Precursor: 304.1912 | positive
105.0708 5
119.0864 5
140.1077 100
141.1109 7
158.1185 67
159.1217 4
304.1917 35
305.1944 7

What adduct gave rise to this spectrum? [M+H]+
Molecule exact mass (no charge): 303.1834
Top-ranked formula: C18H25NO3
Which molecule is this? 3-{1-[3-(4-methylphenyl)propanoyl]piperidin-2-yl}propanoic acid
Deduced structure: Cc1ccc(CCC(=O)N2CCCCC2CCC(=O)O)cc1
Instrument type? Bruker timsTOF Pro 2
Energy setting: 20 eV
Collision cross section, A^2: 168.8
